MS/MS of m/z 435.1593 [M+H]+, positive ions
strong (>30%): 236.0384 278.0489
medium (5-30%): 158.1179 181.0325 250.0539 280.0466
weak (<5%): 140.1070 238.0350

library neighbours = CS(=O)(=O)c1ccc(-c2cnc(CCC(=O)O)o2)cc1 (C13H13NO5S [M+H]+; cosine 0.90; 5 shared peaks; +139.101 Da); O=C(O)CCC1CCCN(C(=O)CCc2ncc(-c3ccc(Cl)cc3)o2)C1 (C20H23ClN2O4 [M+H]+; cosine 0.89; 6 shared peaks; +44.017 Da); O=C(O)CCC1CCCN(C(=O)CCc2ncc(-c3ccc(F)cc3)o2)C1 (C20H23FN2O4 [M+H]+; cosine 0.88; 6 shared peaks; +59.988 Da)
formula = C21H26N2O6S
smiles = CS(=O)(=O)c1ccc(-c2cnc(CCC(=O)N3CCCC(CCC(=O)O)C3)o2)cc1
instrument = Bruker timsTOF Pro 2
collision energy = 40 eV
ccs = 215.1
